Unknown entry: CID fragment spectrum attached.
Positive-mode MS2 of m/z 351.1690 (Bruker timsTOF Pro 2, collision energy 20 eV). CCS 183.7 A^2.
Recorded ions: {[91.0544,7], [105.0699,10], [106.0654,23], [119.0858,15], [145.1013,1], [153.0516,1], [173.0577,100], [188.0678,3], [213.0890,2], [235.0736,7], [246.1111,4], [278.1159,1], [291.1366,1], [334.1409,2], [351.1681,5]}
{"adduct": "[M+H]+", "neutral_mass": "350.1606", "precursor_ion": "C19H22F3N2O+", "fragments": "173.0577 C9H8F3+, 119.0858 C9H11+, 106.0654 C7H8N+", "diagnostic_ions": "91.0544 = benzyl/tropylium", "formula": "C19H21F3N2O", "rdbe": "9", "groups": "amide; primary amine; benzene ring; trifluoromethyl", "smiles": "CC(NC(=O)C(C)C(N)c1ccccc1)c1cccc(C(F)(F)F)c1", "name": "3-amino-2-methyl-3-phenyl-N-{1-[3-(trifluoromethyl)phenyl]ethyl}propanamide"}
